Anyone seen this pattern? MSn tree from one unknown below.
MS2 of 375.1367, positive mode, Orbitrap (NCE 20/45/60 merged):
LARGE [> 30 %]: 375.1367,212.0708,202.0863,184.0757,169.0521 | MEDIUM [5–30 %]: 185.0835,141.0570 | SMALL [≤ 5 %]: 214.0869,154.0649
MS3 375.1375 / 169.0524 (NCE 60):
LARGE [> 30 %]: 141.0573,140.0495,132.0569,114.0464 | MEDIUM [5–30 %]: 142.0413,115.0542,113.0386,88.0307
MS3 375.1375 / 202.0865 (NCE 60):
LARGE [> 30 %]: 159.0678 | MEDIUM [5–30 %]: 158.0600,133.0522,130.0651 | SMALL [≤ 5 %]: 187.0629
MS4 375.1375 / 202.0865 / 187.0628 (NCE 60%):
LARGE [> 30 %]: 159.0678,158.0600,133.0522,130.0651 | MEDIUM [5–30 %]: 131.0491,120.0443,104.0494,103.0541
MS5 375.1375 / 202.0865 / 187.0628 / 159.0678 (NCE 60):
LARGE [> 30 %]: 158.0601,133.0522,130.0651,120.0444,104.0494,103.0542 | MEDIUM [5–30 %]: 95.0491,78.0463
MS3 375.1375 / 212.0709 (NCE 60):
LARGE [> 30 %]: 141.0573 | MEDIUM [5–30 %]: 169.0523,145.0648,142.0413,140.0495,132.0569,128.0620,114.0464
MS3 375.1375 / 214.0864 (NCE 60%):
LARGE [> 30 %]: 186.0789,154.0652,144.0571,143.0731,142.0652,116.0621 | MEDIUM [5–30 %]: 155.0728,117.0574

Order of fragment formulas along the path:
C19H23N2O4S+, minus C6H13NO2S gives C13H10NO2+
C19H23N2O4S+, minus C6H11NO2S gives C13H12NO2+
Which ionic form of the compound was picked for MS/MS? [M+H]+
Empirical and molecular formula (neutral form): C19H22N2O4S
Putative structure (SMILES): COc1ccc(-c2cncc(C(=O)NCC3CCS(=O)(=O)CC3)c2)cc1
